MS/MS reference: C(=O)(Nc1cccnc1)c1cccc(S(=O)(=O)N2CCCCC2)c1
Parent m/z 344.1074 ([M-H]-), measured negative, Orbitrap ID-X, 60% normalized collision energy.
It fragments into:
MINOR	93.0456, 213.0674, 228.0547
INTERMEDIATE	41.9981, 108.0215, 119.0249, 195.0566
DOMINANT	63.9620, 64.9699, 148.0437, 196.0644
